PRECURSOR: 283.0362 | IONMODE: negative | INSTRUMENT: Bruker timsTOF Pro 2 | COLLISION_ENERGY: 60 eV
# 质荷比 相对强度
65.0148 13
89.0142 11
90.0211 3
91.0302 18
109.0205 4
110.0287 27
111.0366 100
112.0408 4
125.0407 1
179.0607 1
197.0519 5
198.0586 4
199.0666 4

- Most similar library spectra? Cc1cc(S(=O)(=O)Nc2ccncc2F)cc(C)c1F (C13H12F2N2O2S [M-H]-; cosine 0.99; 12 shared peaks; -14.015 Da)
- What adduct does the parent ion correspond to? [M-H]-
- Elemental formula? C12H10F2N2O2S
- Total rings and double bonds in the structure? 8
- Structure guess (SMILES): Cc1cc(S(=O)(=O)Nc2ccncc2F)ccc1F
